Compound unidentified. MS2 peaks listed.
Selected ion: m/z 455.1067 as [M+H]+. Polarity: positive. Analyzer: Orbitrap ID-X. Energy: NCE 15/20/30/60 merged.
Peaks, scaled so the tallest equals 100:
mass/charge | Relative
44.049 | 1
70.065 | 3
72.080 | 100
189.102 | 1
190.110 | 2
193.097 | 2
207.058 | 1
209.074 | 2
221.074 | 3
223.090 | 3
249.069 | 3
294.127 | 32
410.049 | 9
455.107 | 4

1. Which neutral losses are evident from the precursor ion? C2H7N (dimethylamine or ethylamine) to 410.049
2. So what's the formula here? C20H24Cl2N4O2S
3. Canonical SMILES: CN(C)CCn1c2c(c(SCC(=O)Nc3ccc(Cl)c(Cl)c3)nc1=O)CCCC2
